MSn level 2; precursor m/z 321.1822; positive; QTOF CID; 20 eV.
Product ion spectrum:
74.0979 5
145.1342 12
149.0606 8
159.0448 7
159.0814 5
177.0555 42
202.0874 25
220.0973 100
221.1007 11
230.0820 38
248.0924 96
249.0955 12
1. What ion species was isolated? [M+H]+
2. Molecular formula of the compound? C17H24N2O4
3. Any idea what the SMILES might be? CC(NC(=O)CCc1ccccc1C(=O)O)C(=O)NC(C)(C)C
